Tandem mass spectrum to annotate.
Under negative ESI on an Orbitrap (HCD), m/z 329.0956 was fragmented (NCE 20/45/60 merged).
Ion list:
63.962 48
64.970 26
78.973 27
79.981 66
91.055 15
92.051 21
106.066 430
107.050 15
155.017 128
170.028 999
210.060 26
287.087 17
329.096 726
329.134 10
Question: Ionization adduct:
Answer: [M-H]-
Question: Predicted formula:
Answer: C17H18N2O3S
Question: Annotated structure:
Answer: Cc1ccc(S(=O)(=O)NC2CC(=O)N(c3ccccc3)C2)cc1
